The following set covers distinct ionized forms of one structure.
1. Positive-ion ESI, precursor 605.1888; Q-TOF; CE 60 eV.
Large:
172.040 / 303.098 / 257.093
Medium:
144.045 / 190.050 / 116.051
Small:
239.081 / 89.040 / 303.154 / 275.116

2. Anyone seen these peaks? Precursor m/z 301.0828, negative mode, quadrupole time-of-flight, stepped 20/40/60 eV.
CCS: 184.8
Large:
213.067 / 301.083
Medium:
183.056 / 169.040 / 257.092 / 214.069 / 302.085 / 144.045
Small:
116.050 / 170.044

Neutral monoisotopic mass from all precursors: 302.0908 from 605.1888 as [2M+H]+; 302.0901 from 301.0828 as [M-H]-.
{"formula": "C15H14N2O5", "fragments": "from the [M-H]- precursor, 257.092 C14H13N2O3-, 213.067 C12H9N2O2-, 183.056 C11H7N2O-, 169.040 C10H5N2O-, 144.045 C9H6NO-", "smiles": "O=C(O)C1CN(C(=O)c2cc(O)nc3ccccc23)CCO1"}
